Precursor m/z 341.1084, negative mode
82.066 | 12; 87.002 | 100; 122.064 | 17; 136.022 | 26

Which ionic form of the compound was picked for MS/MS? [M-H]-. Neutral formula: C17H18N4O2S. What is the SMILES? Cc1ccc(C(C)NC(=O)NCc2nnc(-c3ccccc3)s2)o1. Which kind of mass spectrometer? Bruker timsTOF Pro 2. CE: 40 eV. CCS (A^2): 187.2.
